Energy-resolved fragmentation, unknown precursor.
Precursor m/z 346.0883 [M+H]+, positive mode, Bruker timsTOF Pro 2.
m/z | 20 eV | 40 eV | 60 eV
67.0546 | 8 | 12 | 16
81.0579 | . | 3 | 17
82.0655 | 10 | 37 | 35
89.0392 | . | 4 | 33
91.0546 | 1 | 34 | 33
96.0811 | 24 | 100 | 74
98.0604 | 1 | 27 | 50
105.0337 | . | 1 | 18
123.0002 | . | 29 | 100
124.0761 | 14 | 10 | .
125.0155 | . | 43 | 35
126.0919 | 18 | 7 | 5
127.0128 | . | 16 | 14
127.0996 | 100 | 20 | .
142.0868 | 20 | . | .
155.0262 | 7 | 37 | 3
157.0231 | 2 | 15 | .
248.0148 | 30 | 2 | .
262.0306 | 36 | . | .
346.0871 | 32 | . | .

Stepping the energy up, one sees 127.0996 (C7H13NO+) lose its lead to 123.0002 (C7H4Cl+).
Formula	C15H20ClNO4S
Smiles	COCc1cc(Cl)cc(S(=O)(=O)N2CCOC3(CCC3)C2)c1
Name	8-[3-chloro-5-(methoxymethyl)benzenesulfonyl]-5-oxa-8-azaspiro[3.5]nonane
